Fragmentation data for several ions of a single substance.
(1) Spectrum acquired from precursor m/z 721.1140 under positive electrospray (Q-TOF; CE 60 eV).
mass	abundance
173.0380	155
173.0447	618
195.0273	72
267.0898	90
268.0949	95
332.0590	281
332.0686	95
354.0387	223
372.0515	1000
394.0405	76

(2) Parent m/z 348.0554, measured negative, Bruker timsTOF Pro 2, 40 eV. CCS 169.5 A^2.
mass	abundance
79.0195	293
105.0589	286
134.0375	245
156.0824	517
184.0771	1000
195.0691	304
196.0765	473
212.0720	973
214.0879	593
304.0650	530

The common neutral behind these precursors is 349.0624 from 721.1140 as [2M+Na]+, 349.0627 from 348.0554 as [M-H]-.
State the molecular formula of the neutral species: C16H15NO6S. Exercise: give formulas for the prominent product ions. from the [M-H]- precursor, 304.0650 C15H14NO4S-, 134.0375 C8H6O2-, 105.0589 C7H7N-, 79.0195 C5H3O-. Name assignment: 2-(2,3-dihydro-1,4-benzodioxine-5-sulfonamido)-6-methylbenzoic acid. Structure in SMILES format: Cc1cccc(NS(=O)(=O)c2cccc3c2OCCO3)c1C(=O)O.
